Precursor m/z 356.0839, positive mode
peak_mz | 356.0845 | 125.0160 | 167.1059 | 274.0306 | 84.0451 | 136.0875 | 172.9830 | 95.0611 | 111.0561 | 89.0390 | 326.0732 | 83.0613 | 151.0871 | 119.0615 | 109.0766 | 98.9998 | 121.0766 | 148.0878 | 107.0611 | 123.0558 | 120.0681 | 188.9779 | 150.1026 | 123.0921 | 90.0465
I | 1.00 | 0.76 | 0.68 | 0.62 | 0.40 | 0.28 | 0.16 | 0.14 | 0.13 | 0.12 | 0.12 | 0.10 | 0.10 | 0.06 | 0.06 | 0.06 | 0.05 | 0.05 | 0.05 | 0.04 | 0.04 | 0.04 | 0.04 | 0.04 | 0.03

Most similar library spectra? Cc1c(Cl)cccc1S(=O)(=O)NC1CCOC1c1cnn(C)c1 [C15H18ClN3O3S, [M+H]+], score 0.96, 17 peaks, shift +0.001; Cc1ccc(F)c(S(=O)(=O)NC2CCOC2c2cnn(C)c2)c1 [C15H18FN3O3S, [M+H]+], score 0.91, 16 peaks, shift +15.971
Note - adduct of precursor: [M+H]+
Neutral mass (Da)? 355.0757
Possible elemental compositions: C15H18ClN3O3S (+2.5 ppm), C11H8F3N9O2 (+3.7 ppm), C11H19F5NO2PS (-7.9 ppm), C13H17ClF3N3OS (+9.4 ppm); 116 CHNOPSFCl formulas within 10 ppm
Elemental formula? C15H18ClN3O3S
Count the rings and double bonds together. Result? 8
Proposed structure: Cc1ccc(Cl)cc1S(=O)(=O)NC1CCOC1c1cnn(C)c1
Which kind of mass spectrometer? Bruker timsTOF Pro 2
Which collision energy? stepped 20/40/60 eV
CCS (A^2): 180.5
